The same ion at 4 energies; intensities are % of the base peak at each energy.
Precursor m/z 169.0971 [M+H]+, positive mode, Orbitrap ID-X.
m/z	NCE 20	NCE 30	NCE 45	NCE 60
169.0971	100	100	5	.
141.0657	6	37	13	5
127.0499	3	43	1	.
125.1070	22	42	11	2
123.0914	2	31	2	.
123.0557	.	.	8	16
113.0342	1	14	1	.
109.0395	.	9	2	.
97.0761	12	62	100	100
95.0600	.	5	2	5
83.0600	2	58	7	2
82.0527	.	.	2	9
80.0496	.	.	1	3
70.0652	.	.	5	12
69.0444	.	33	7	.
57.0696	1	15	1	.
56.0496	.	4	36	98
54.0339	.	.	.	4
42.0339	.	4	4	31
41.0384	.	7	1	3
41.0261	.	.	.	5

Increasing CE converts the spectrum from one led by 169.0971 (C8H13N2O2+) to one led by 97.0761 (C5H9N2+).
What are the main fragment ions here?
141.0657 C6H9N2O2+; 127.0499 C5H7N2O2+; 125.1070 C7H13N2+; 123.0914 C7H11N2+; 123.0557 C6H7N2O+; 97.0761 C5H9N2+; 83.0600 C4H7N2+
Formula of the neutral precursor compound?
C8H12N2O2
What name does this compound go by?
1-Ethyl-3,5-dimethyl-1H-pyrazole-4-carboxylic acid
SMILES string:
CCn1nc(C)c(C(=O)O)c1C
